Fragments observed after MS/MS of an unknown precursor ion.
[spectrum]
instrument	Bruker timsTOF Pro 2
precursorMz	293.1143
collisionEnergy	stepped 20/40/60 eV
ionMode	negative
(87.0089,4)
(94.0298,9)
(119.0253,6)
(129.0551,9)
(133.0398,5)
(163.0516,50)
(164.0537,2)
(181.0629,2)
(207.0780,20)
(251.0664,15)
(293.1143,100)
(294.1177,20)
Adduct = [M-H]-
Formula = C14H18N2O5
Smiles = CC(C)Oc1cccnc1C(=O)N1CCOC(C(=O)O)C1
